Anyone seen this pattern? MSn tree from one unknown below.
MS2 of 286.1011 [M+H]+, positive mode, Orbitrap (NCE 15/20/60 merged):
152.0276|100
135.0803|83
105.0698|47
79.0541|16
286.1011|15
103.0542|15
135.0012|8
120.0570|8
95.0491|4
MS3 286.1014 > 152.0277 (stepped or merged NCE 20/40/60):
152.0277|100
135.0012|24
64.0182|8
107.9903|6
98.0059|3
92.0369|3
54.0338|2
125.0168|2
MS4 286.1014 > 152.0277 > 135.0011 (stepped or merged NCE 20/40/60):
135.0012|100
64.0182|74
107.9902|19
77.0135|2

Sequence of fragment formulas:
C15H16N3OS+ -(C9H10O)-> C6H6N3S+ -(H3N)-> C6H3N2S+
1. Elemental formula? C15H15N3OS
2. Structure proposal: COc1ccc(C(C)Nc2ncnc3sccc23)cc1
